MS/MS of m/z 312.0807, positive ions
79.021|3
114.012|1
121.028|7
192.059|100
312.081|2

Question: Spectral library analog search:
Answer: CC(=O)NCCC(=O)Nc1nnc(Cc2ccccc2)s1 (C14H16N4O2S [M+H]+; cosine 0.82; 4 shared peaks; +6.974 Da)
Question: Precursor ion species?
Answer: [M+H]+
Question: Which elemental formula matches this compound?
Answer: C16H13N3O2S
Question: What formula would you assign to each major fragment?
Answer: 192.059 C9H10N3S+, 121.028 C7H5O2+
Question: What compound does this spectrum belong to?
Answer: N-(5-benzyl-1,3,4-thiadiazol-2-yl)-2-hydroxybenzamide
Question: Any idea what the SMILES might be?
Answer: O=C(Nc1nnc(Cc2ccccc2)s1)c1ccccc1O
Question: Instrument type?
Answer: Orbitrap ID-X
Question: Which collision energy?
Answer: 30% (normalized)
